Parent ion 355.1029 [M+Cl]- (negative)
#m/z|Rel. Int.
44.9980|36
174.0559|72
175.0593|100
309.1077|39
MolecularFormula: C17H18F2N2O2
Candidate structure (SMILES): COC(CNC(=O)NCc1ccc(F)cc1)c1cccc(F)c1
Which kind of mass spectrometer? Orbitrap ID-X
Which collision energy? NCE 20
